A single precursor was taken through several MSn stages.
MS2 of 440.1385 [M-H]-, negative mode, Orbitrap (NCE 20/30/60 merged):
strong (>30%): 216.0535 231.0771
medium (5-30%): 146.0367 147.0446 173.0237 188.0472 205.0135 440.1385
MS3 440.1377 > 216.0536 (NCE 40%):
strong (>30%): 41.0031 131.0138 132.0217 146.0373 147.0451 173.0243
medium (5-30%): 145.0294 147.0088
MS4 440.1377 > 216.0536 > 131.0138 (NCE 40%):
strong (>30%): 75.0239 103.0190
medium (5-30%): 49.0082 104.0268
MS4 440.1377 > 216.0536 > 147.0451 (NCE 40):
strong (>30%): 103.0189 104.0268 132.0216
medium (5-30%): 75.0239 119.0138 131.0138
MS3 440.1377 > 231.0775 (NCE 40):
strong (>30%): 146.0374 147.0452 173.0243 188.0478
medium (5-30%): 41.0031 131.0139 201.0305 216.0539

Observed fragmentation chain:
C23H23ClN3O4- -(C11H12ClNO)-> C12H11N2O3-
Question: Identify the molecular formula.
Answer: C23H24ClN3O4
Question: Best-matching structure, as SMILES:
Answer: COc1ccc(-c2ccc(=O)n(CCCC(=O)Nc3cccc(Cl)c3C)n2)cc1OC
